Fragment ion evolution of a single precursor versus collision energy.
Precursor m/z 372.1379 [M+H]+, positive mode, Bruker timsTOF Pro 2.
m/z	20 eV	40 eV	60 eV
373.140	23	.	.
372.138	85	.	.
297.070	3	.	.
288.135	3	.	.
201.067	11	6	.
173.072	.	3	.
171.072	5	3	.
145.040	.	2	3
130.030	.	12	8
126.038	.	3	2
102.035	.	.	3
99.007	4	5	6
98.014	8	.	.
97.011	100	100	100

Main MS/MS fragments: 201.067 C11H9N2O2+; 130.030 C8H4NO+; 97.011 C5H5S+
Determine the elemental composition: C19H21N3O3S
Annotated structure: CCn1nc(C(=O)N(CCOC)Cc2cccs2)c2ccccc2c1=O
Proper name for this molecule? 3-ethyl-N-(2-methoxyethyl)-4-oxo-N-[(thiophen-2-yl)methyl]-3,4-dihydrophthalazine-1-carboxamide
